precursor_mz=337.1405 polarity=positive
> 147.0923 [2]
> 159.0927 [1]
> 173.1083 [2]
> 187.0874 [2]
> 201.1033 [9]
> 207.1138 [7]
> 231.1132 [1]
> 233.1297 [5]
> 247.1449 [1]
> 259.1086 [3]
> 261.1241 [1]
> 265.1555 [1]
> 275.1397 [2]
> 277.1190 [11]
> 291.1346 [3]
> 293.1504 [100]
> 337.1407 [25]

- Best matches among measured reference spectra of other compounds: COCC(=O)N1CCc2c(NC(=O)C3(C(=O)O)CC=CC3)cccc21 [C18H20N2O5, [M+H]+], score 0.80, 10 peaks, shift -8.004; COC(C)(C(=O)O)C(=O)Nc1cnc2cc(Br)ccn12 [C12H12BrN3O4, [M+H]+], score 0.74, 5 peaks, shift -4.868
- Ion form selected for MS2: [M+H]+
- Elemental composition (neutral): C16H20N2O6
- How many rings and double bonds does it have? 8
- Substructures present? carboxylic acid; amide; methoxy; benzene ring
- Which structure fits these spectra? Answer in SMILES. COCC(=O)N1CCc2c(NC(=O)C(C)(OC)C(=O)O)cccc21
- Instrument: Bruker timsTOF Pro 2
- CE: 20 eV
- Collision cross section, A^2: 182.1
